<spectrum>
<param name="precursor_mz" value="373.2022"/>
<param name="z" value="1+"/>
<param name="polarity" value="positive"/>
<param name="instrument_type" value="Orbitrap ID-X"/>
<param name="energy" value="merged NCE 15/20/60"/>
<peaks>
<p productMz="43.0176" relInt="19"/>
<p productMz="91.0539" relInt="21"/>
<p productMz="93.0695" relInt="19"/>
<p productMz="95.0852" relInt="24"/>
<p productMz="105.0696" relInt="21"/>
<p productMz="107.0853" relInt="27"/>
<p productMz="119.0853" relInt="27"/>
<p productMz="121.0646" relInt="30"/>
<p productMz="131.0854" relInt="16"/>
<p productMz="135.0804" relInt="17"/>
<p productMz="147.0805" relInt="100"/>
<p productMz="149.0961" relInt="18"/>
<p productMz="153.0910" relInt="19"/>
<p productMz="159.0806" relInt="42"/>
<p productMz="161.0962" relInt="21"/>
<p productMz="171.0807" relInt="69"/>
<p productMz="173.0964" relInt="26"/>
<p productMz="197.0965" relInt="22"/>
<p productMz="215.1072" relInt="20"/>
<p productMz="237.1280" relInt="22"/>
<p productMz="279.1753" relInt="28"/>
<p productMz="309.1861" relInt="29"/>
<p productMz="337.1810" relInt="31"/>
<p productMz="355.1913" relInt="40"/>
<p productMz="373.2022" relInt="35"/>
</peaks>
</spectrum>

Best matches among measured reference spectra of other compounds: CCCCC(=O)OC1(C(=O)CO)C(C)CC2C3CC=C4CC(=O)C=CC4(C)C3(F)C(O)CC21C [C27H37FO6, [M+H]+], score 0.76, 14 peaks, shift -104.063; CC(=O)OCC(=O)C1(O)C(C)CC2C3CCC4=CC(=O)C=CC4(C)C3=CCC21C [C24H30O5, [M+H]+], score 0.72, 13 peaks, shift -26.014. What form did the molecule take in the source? [M+H]+. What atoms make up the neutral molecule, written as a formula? C22H28O5. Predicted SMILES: CC1CC2C3CCC4=CC(=O)C=CC4(C)C3C(=O)CC2(C)C1(O)C(=O)CO. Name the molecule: meprednisone.
